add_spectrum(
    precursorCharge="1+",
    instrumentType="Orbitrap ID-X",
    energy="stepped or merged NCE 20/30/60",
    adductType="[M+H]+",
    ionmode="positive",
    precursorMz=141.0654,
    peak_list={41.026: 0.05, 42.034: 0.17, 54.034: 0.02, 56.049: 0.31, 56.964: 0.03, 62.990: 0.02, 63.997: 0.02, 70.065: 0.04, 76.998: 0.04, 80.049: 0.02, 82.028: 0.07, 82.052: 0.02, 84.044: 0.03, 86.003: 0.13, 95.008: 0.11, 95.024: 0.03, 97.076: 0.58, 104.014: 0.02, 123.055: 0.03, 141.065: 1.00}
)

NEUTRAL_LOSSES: H2O (water) to 123.055; CO2 (carbon dioxide) to 97.076
Molecular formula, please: C6H8N2O2
Output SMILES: c1(C(=O)O)cn(C)nc1C
